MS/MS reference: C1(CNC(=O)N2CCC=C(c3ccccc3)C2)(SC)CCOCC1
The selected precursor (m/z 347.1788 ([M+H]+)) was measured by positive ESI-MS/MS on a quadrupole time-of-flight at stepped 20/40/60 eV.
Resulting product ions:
> 30 %: 97.0658 [C6H9O+] 128.0631 [C10H8+] 160.1134 [C11H14N+] 186.0925 [C12H12NO+] 299.1756 [C18H23N2O2+]
5–30 %: 143.0854 [C11H11+] 145.0665 347.1797 [C19H27N2O2S+]
Collision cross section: 189.7
